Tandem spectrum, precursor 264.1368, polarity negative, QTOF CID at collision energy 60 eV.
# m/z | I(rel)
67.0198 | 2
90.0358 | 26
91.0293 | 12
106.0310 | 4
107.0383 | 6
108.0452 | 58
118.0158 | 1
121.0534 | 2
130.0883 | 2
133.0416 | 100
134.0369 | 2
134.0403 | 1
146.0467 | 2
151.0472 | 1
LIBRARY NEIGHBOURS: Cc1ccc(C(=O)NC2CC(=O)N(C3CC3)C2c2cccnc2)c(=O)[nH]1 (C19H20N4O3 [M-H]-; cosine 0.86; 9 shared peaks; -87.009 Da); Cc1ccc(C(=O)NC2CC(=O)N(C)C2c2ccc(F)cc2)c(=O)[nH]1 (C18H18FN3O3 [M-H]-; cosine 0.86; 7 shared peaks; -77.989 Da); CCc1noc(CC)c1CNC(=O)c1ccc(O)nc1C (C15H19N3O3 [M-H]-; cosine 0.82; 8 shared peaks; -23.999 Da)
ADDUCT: [M-H]-
FORMULA: C13H19N3O3
FRAGMENTS: 133.0416 C7H5N2O-; 108.0452 C6H6NO-; 90.0358 C6H4N-
SMILES: CCCCN(CC(N)=O)C(=O)c1ccc(C)[nH]c1=O
